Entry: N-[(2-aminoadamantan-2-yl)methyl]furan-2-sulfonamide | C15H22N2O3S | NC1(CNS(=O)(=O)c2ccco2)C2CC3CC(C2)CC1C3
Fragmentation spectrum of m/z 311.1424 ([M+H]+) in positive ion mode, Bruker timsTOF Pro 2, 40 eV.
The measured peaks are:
[91.0546 253]
[105.0704 175] [C8H9+]
[119.0861 361] [C9H11+]
[130.9802 1000] [C4H3O3S+]
[135.1174 226] [C10H15+]
[147.1174 266] [C11H15+]
[160.0069 436] [C5H6NO3S+]
[162.1285 495] [C11H16N+]
[163.1359 433] [C11H17N+]
[201.1284 176]
[230.1546 905]
[294.1168 175] [C15H20NO3S+]
Collision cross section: 170.9
